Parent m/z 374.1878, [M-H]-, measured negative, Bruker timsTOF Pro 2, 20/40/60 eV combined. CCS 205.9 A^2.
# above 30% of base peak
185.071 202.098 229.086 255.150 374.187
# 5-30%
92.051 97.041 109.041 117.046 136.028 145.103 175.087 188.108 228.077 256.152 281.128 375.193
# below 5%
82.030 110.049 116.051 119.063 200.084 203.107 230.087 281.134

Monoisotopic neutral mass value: 375.1947. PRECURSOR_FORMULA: C23H24N3O2-. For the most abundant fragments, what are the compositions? 229.086 C12H11N3O2-, 202.098 C11H12N3O-, 185.071 C11H9N2O-. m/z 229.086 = C12H11N3O2-. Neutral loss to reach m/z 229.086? C11H13. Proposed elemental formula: C23H25N3O2. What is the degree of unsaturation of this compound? 13. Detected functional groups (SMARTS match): amide, benzene ring, pyrazole. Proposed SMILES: Cc1ccc(C(C(=O)NCc2cc(=O)n(-c3ccccc3)n2C)C2CC2)cc1.
